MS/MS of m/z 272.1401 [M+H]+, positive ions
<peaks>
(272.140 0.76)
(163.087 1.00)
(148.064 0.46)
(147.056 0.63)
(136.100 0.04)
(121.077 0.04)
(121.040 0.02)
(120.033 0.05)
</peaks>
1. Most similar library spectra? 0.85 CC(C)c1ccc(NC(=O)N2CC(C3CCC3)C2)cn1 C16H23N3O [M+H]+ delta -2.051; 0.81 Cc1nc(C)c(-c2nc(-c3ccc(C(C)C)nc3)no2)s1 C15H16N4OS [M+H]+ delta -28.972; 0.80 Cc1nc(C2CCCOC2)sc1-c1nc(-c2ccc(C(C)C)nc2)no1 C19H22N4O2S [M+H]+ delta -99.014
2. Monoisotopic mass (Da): 271.1321
3. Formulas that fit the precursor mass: C8H17N9S (+0.2 ppm), C15H17N3O2 (+2.8 ppm), C9H19F2N3O4 (-5.7 ppm); 18 CHNOPSFCl formulas within 10 ppm
4. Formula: C15H17N3O2
5. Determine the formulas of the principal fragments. 163.087 C9H11N2O+, 148.064 C8H8N2O+, 147.056 C8H7N2O+, 136.100 C8H12N2+, 121.077 C7H9N2+, 120.033 C6H4N2O+
6. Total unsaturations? 9
7. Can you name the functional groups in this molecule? amide; pyridine
8. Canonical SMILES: CC(C)c1ccc(NC(=O)c2cc(C3CC3)on2)cn1
9. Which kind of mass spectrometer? Bruker timsTOF Pro 2
10. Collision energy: 20/40/60 eV combined
11. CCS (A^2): 170.1
